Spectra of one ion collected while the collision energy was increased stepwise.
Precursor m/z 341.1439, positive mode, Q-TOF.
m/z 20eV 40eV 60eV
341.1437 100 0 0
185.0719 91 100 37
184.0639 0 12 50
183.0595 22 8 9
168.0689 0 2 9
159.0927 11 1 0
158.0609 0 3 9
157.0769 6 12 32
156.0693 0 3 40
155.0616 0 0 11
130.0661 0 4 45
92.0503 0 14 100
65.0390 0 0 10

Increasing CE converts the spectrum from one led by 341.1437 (C18H21N4OS+) to one led by 92.0503 (C6H6N+).
1. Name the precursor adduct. [M+H]+
2. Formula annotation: C18H20N4OS
3. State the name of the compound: N-[4-(butan-2-yl)-1,3-thiazol-2-yl]-1-[(pyridin-4-yl)methyl]-1H-pyrrole-2-carboxamide
4. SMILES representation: N(C(=O)c1cccn1Cc1ccncc1)c1nc(C(C)CC)cs1
